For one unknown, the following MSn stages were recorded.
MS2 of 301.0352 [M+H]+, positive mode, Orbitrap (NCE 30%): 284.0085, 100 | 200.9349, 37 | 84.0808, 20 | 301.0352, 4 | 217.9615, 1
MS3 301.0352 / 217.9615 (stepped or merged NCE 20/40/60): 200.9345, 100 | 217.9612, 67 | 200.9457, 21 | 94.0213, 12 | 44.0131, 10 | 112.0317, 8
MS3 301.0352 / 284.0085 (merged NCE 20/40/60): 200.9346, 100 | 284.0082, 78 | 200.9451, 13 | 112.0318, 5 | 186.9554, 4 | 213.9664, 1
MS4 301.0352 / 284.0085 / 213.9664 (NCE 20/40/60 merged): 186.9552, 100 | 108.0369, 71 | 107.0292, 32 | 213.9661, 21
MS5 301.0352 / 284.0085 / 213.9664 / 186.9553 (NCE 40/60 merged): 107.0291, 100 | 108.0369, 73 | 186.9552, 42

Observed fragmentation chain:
C12H15BrFN2O+, minus C5H9N gives C7H6BrFNO+
C12H15BrFN2O+, minus H3N gives C12H12BrFNO+, minus C4H6O gives C8H6BrFN+, minus CHN gives C7H5BrF+
FORMULA	C12H14BrFN2O
SMILES	NCC1CCCN1C(=O)c1ccc(Br)cc1F
